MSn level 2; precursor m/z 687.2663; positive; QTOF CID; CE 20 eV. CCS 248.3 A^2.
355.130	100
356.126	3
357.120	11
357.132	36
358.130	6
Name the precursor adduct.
[2M+Na]+
Empirical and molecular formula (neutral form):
C17H21ClN4O
Which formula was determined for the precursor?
C34H42Cl2N8NaO2+
